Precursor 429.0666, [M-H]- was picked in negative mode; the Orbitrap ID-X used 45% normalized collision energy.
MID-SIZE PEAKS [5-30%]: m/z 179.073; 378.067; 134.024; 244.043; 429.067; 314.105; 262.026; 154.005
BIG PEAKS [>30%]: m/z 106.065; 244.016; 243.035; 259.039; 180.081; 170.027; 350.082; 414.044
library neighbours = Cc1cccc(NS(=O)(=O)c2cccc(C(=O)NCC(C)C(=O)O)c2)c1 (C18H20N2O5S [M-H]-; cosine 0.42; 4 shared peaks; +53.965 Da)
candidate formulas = C17H20ClF4O4P (+3.5 ppm), C21H19ClN2O4S (-3.6 ppm), C16H16ClF5N2O4 (+4.7 ppm); 164 CHNOPSFCl formulas within 5 ppm
formula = C21H19ClN2O4S
fragments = 414.044 C20H15ClN2O4S-; 378.067 C20H14N2O4S-; 244.043 C13H10NO2S-; 244.016 C13H7ClNO2-; 180.081 C13H10N-; 170.027 C7H8NO2S-; 134.024 C7H4NO2-; 106.065 C7H8N-
neutral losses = CH3 (a methyl radical) to 414.044
smiles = COc1ccc(NC(=O)c2ccc(Cl)c(S(=O)(=O)Nc3cccc(C)c3)c2)cc1
